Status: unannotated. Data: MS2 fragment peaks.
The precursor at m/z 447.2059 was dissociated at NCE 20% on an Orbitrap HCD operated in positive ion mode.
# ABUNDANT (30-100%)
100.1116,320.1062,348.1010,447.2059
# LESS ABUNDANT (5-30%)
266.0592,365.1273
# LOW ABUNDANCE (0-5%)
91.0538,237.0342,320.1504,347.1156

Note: [M+H]+ assumed; M = 447.2059 - 1.0073 = 446.1986 Da.
Of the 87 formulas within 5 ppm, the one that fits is C22H30N4O4S (-0.3 ppm, RDBE 10).
Which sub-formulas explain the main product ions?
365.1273 C16H21N4O4S+, loss of C6H10
348.1010 C16H18N3O4S+, loss of C6H13N
320.1062 C15H18N3O3S+, loss of C7H13NO
266.0592 C11H12N3O3S+, loss of C11H19NO
100.1116 C6H14N+, loss of C16H17N3O4S
The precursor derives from N-CYCLOHEXYL-1-[4-(5-ETHYL-1,2,4-OXADIAZOL-3-YL)BENZENESULFONYL]PIPERIDINE-4-CARBOXAMIDE (C22H30N4O4S), SMILES c1(-c2noc(CC)n2)ccc(S(=O)(=O)N2CCC(C(=O)NC3CCCCC3)CC2)cc1.
